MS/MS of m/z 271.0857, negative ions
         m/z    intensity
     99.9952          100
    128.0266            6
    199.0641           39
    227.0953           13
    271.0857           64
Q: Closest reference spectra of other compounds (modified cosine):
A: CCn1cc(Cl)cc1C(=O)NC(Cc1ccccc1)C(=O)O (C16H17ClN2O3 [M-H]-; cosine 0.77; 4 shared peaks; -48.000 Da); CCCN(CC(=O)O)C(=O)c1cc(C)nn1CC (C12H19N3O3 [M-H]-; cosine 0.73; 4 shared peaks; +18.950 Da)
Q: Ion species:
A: [M-H]-
Q: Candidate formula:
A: C12H17ClN2O3
Q: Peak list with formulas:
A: 227.0953 C11H16ClN2O-; 199.0641 C9H12ClN2O-; 99.9952 C4H3ClN-
Q: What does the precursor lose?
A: CO2 (carbon dioxide) to 227.0953
Q: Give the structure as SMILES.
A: O=C(NC(C(=O)O)C(C)C)c1cc(Cl)cn1CC
Q: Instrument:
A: Bruker timsTOF Pro 2
Q: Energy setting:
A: stepped 20/40/60 eV
Q: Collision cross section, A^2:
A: 166.5
